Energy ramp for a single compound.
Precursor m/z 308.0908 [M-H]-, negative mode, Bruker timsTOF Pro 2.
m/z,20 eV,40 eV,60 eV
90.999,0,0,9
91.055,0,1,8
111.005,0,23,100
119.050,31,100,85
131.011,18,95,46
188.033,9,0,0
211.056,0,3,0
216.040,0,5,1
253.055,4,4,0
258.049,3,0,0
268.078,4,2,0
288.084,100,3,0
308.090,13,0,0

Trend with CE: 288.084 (C16H12F2NO2-) dominant early, 111.005 (C6HF2-) dominant late.
{"fragments": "288.084 C16H12F2NO2-, 131.011 C6H2F3-, 119.050 C8H7O-, 111.005 C6HF2-", "formula": "C16H14F3NO2", "smiles": "CC(c1cccc(O)c1)N(C)C(=O)c1ccc(F)c(F)c1F"}
